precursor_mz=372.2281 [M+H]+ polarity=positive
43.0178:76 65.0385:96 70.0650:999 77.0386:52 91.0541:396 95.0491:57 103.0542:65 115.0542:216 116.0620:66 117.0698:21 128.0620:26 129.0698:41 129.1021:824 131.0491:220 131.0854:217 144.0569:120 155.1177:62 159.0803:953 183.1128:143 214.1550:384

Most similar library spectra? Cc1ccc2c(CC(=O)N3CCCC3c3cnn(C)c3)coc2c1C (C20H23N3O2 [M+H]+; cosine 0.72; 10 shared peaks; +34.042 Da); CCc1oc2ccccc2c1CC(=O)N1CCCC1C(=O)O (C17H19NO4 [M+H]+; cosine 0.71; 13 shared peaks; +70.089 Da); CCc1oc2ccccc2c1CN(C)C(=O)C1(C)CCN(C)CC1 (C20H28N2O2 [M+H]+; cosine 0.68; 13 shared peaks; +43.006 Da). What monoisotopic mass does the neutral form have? 371.2209. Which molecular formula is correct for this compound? C21H29N3O3. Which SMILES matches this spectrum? N(C(=O)N1CCCC1C(=O)N(C)Cc1c(CC)oc2ccccc12)C(C)C. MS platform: Orbitrap ID-X, MSn scans merged into one pseudo-MS2. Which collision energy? stepped or merged NCE 15/20/40/60.
